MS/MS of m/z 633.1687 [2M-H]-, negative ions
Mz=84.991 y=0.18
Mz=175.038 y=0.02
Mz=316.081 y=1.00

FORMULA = C14H14F3NO4
RDBE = 7
GROUPS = carboxylic acid, amide, benzene ring, trifluoromethyl
SMILES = CN(Cc1cccc(OC(F)(F)F)c1)C(=O)C1CC1C(=O)O
INSTRUMENT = Bruker timsTOF Pro 2
COLLISION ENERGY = 20/40/60 eV combined
CCS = 235.7
